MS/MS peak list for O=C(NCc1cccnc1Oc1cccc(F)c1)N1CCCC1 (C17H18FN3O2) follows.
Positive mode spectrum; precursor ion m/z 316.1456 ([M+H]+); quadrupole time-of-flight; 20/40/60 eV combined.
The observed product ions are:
72.081	66	C4H10N+
78.034	77	C5H4N+
98.060	418	C5H8NO+
127.055	93
146.050	83
147.061	130
154.066	136	C11H8N+
174.072	242	C11H9FN+
182.061	48
190.066	114	C11H9FNO+
201.058	71	C12H8FNO+
202.067	999	C12H9FNO+
245.072	120	C13H10FN2O2+
316.146	505	C17H19FN3O2+
